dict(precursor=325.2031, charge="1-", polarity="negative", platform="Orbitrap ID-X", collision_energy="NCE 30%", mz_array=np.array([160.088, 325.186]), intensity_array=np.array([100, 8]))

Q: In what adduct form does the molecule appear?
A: [M-H]-
Q: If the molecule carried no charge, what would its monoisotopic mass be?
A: 326.2107
Q: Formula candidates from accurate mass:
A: C9H24F2N10O (+0.4 ppm), C19H26N4O (-0.9 ppm), C11H28ClFN8 (-1.8 ppm), C14H26F4N4 (+3.1 ppm), C18H30O5 (+3.2 ppm); 11 CHNOPSFCl formulas within 5 ppm
Q: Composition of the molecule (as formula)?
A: C19H26N4O
Q: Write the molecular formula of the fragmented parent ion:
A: C19H25N4O-
Q: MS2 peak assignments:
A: 160.088 C9H10N3-
Q: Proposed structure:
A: C(C)(NC(=O)NC1CCC2CCCC2C1)c1nc2ccccc2[nH]1
